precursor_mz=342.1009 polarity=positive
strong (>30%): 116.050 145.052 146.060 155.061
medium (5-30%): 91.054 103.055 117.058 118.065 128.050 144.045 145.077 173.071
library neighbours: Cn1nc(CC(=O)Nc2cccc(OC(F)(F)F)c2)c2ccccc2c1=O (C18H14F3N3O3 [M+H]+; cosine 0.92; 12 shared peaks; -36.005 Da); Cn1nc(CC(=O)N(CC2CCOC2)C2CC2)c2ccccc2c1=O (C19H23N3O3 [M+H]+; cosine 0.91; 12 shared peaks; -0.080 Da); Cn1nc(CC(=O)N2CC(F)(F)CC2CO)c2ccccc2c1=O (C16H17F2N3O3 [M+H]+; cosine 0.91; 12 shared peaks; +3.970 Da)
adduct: [M+H]+
formula: C18H16ClN3O2
smiles: Cc1ccc(NC(=O)Cc2nn(C)c(=O)c3ccccc23)cc1Cl
instrument: Bruker timsTOF Pro 2
collision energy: 60 eV
ccs: 182.4
